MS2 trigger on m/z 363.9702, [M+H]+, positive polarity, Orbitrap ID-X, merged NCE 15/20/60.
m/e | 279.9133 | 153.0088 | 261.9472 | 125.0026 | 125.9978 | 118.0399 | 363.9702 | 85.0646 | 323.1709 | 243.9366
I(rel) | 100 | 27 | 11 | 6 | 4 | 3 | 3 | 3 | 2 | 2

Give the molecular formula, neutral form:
C11H11ClIN3O
Deduced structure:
Clc1ccc2c(n1)c(I)nn2C1CCCCO1
